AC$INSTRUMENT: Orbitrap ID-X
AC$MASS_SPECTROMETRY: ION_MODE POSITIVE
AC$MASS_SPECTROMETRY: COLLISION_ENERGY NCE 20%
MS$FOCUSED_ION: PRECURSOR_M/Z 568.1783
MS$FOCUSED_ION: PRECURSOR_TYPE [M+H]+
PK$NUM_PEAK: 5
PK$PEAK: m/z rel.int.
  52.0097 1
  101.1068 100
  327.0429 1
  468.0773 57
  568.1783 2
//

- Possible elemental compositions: C28H30ClN5O4S (+0.6 ppm), C37H29NOS2 (+3.5 ppm), C27H33ClF2N3O2PS (+4.0 ppm), C16H32Cl2FN9O8 (-4.4 ppm); 293 CHNOPSFCl formulas within 5 ppm
- Top-ranked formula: C28H30ClN5O4S
- Which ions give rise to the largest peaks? 468.0773 C23H19ClN3O4S+; 101.1068 C5H13N2+
- Interpret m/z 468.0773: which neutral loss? C5H12N2
